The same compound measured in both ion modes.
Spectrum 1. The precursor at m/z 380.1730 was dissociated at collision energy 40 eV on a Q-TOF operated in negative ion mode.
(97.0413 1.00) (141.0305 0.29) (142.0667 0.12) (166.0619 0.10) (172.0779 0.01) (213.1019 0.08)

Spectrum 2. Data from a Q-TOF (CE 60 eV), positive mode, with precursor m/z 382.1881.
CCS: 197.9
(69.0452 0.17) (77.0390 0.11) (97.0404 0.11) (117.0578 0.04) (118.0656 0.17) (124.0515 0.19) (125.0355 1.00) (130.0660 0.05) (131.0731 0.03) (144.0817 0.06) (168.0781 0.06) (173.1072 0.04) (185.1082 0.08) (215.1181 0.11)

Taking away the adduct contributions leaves 381.1803 from 380.1730 as [M-H]-; 381.1808 from 382.1881 as [M+H]+.
{"formula": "C20H23N5O3", "fragments": "from the [M-H]- precursor, 213.1019 C13H13N2O-; 166.0619 C7H8N3O2-; 142.0667 C10H8N-; 97.0413 C4H5N2O-", "smiles": "Cc1nn(-c2ccccc2)c(C)c1C1COCCN1C(=O)c1cn(C)c(=O)[nH]1", "name": "4-[3-(3,5-dimethyl-1-phenyl-1H-pyrazol-4-yl)morpholine-4-carbonyl]-1-methyl-2,3-dihydro-1H-imidazol-2-one"}
